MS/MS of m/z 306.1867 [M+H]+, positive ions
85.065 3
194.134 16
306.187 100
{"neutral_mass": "305.1791", "formula": "C18H24FNO2", "fragments": "194.134 C12H17FN+; 85.065 C5H9O+", "smiles": "O=C(C1CCOCC1)N1CCCCC(c2ccc(F)cc2)C1", "instrument": "Orbitrap ID-X", "collision_energy": "20% (normalized)"}
